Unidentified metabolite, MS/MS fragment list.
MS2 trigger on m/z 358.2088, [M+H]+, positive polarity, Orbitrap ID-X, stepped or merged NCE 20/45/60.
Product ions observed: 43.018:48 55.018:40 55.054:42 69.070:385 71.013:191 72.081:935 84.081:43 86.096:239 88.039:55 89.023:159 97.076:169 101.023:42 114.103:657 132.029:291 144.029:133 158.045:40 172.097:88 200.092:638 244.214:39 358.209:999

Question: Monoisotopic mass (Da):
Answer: 357.2012
Question: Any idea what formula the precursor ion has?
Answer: C15H28N5O5+
Question: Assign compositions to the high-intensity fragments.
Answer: 200.092 C9H14NO4+, 132.029 C4H6NO4+, 114.103 C5H12N3+, 97.076 C5H9N2+, 86.096 C5H12N+, 72.081 C4H10N+, 71.013 C3H3O2+, 69.070 C5H9+
Question: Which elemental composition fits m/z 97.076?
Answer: C5H9N2+
Question: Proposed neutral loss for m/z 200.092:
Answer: C6H14N4O
Question: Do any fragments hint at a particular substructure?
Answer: 86.096 = leucine/isoleucine immonium
Question: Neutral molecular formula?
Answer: C15H27N5O5
Question: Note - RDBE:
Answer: 5
Question: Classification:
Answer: Organoheterocyclic compounds > Epoxides > Oxirane carboxylic acids and derivatives
Question: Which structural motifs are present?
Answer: carboxylic acid; amide; guanidine; epoxide
Question: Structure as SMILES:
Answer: O=C(O)C1OC1C(=O)NC(CC(C)C)C(=O)NCCCCN=C(N)N
